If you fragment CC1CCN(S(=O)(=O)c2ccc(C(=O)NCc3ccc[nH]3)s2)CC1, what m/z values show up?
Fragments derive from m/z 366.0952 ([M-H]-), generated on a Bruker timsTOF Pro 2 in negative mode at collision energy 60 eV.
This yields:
M/Z:
63.9615, 64.9696, 80.9804, 81.9896, 97.9818, 162.0574, 162.0625, 244.0432, 244.0504
Int.:
17, 24, 100, 12, 49, 36, 14, 15, 8
assignment:
O2S-, HO2S-, C4HS-, C4H2S-, -, -, -, -, -
CCS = 189.6
